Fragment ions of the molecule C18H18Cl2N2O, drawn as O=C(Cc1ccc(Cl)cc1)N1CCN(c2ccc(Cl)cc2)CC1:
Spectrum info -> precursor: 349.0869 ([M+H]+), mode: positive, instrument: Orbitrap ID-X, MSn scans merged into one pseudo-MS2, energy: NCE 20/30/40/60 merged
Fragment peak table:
44.0495 [12] [C2H6N+]
63.0228 [4]
89.0385 [8] [C7H5+]
90.0463 [3] [C7H6+]
91.0541 [12] [C7H7+]
98.9995 [4]
118.0650 [33] [C8H8N+]
119.0729 [25] [C8H9N+]
120.0807 [4] [C8H10N+]
125.0151 [48] [C7H6Cl+]
140.0261 [3] [C7H7ClN+]
154.0417 [39] [C8H9ClN+]
197.0839 [100] [C10H14ClN2+]
222.0680 [4] [C12H13ClNO+]
306.0447 [7] [C16H14Cl2NO+]
349.0863 [38] [C18H19Cl2N2O+]
